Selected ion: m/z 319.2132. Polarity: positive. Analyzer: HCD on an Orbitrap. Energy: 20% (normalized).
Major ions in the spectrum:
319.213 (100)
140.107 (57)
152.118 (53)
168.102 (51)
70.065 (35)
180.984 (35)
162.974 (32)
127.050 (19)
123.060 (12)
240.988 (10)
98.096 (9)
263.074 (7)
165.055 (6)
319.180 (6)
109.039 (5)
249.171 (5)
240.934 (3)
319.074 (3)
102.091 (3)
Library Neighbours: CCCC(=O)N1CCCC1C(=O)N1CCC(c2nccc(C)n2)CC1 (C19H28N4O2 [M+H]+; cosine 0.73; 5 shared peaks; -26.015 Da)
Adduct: [M+H]+
Neutral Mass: 318.2056
Formula: C17H26N4O2
Fragments: 249.171 C13H21N4O+; 168.102 C9H14NO2+; 152.118 C8H14N3+; 140.107 C8H14NO+; 109.039 C5H5N2O+; 98.096 C6H12N+; 70.065 C4H8N+
Diagnostic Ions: 70.065 = pyrrolinium (proline/pyrrolidine immonium)
Smiles: CCCC(=O)N1CCCC1C(=O)N1CCC(c2nccn2C)C1
